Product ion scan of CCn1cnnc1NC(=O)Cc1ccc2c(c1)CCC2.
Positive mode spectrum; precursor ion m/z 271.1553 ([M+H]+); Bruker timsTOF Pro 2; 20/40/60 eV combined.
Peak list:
{"mass_to_charge": [85.051, 91.055, 113.083, 115.055, 116.062, 129.070, 131.086, 271.156], "height": [30, 14, 100, 5, 8, 3, 35, 39]}
CCS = 162.1
